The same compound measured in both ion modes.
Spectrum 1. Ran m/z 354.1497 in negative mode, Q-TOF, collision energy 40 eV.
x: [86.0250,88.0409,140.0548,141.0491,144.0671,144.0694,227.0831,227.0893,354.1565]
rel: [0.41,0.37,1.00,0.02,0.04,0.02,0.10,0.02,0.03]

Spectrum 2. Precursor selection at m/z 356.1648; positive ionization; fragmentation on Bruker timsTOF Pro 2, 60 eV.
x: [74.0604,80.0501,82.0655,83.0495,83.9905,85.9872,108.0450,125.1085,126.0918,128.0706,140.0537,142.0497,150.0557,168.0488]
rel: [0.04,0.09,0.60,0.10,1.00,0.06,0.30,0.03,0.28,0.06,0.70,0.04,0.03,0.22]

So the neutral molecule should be 355.1570 from 354.1497 as [M-H]-; 355.1575 from 356.1648 as [M+H]+.
Q: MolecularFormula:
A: C16H25N3O4S
Q: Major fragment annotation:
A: from the [M+H]+ precursor, 140.0537 C7H10NS+, 126.0918 C7H12NO+, 108.0450 C6H6NO+, 83.9905 C3H2NS+, 82.0655 C5H8N+
Q: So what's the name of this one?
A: 2-({[4-(2-tert-butyl-1,3-thiazole-5-carbonyl)morpholin-2-yl]methyl}(methyl)amino)acetic acid
Q: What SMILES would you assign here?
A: O=C(c1cnc(C(C)(C)C)s1)N1CCOC(CN(C)CC(=O)O)C1
